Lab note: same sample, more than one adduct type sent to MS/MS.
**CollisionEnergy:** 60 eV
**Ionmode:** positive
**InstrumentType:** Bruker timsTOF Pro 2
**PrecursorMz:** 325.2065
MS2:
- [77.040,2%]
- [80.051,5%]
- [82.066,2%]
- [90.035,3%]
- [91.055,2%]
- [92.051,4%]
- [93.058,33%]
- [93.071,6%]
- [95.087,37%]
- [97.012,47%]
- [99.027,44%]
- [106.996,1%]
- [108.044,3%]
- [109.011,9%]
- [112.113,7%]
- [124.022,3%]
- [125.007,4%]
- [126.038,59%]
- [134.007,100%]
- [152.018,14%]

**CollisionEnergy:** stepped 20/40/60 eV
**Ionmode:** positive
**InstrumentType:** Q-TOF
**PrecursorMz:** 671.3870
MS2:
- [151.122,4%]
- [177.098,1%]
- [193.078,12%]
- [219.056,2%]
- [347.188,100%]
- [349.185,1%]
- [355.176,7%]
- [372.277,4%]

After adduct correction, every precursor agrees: 324.1992 from 325.2065 as [M+H]+; 324.1989 from 671.3870 as [2M+Na]+.
Formula: C16H28N4OS
Fragments: from the [M+H]+ precursor, 134.007 C7H4NS+; 126.038 C6H8NS+; 99.027 C5H7S+; 97.012 C5H5S+; 95.087 C7H11+
Name: 1-[(1-aminocyclohexyl)methyl]-3-[2-(dimethylamino)-2-(thiophen-2-yl)ethyl]urea
Smiles: CN(C)C(CNC(=O)NCC1(N)CCCCC1)c1cccs1
